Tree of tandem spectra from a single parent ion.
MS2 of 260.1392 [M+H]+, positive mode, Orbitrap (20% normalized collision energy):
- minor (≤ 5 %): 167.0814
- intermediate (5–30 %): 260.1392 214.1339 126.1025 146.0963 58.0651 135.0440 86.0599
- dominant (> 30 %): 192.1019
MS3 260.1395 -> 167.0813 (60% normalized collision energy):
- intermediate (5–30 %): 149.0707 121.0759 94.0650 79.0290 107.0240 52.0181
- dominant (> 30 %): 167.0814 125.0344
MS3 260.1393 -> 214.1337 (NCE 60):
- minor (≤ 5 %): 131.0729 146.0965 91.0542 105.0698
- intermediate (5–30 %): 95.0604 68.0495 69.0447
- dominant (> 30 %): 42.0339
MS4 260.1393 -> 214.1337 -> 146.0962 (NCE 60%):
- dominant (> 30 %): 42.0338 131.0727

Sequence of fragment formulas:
C14H18N3O2+ -(C6H7N)-> C8H11N2O2+
C14H18N3O2+ -(CH2O2)-> C13H16N3+ -(C3H4N2)-> C10H12N+
- Identify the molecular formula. C14H17N3O2
- Structure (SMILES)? CN(CCn1cccn1)C(C(=O)O)c1ccccc1
